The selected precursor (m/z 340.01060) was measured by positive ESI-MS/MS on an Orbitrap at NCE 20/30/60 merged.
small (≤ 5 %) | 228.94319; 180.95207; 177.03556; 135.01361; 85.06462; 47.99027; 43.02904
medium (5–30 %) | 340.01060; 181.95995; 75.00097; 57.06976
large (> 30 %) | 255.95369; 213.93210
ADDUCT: [M+H]+
PRECURSOR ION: C13H15BrN3OS+
FRAGMENTS: 255.95369 C8H7BrN3S+, 57.06976 C4H9+
FORMULA: C13H14BrN3OS
GROUPS: amide, benzene ring, aryl bromide
SMILES: CC(C)CC(=O)Nc1nc(-c2ccc(Br)cc2)ns1
NAME: N-[3-(4-bromophenyl)-1,2,4-thiadiazol-5-yl]-3-methylbutanamide
